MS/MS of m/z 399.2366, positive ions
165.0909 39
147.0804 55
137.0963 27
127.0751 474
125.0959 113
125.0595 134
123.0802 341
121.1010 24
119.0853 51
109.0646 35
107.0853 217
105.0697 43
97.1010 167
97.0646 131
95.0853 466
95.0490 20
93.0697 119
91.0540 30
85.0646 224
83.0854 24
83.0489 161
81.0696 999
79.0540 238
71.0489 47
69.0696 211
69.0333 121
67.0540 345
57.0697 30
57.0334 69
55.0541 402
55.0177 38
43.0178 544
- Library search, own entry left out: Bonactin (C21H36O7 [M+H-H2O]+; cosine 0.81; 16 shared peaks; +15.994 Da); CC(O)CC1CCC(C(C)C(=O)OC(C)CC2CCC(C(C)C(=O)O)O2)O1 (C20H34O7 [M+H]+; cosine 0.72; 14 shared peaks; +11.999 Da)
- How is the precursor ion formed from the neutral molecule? [M+H]+
- Suggest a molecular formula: C21H34O7
- Superclass/class: Carboxylic acids and derivatives / Dicarboxylic acids and derivatives
- Report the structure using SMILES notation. CCC(CC1CCC(C(C)C(=O)O)O1)OC(=O)C(C)C1CCC(CC(C)=O)O1
- Instrument: Orbitrap ID-X
- Collision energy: 60% (normalized)
